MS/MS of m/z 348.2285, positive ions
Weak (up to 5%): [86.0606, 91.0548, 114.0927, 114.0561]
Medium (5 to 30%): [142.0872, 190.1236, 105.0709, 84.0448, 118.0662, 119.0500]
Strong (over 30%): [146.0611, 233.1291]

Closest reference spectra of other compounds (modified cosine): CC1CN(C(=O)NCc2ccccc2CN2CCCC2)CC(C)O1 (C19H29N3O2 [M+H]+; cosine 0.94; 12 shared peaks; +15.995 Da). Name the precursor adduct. [M+H]+. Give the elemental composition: C19H29N3O3. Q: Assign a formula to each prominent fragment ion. 233.1291 C13H17N2O2+; 190.1236 C12H16NO+; 146.0611 C9H8NO+; 142.0872 C7H12NO2+; 119.0500 C8H7O+; 118.0662 C8H8N+; 105.0709 C8H9+; 84.0448 C4H6NO+. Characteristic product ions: 91.0548 = benzyl/tropylium. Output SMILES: CC1CN(C(=O)NCc2ccccc2CN2CCOCC2)CC(C)O1. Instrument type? Bruker timsTOF Pro 2. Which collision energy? 40 eV. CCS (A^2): 185.3.
